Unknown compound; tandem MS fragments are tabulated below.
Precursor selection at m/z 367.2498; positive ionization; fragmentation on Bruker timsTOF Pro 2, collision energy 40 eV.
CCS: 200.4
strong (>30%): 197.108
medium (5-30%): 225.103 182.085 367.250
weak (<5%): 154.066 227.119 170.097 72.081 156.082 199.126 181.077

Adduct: [M+H]+
Neutral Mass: 366.2420
Fragments: 225.103 C14H13N2O+, 197.108 C13H13N2+, 182.085 C12H10N2+
Formula: C22H30N4O
Groups: amide; tertiary amine; aniline nitrogen; benzene ring; pyridine; pyrrolidine
Smiles: N(C)(CC)CC1CCN(C(=O)c2cncc(-c3ccc(N(C)C)cc3)c2)C1
